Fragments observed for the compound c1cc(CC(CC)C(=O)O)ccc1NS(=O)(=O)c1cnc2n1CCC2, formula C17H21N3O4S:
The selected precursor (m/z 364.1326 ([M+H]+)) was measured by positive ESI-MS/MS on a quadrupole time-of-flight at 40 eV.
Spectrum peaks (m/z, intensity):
95.0609	3 C5H7N2+
106.0657	100 C7H8N+
109.0765	5 C6H9N2+
123.0556	3
171.0224	10 C6H7N2O2S+
189.0337	3
193.1097	2 C11H15NO2+
212.1186	7
276.0808	11 C13H14N3O2S+
CCS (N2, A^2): 179.4
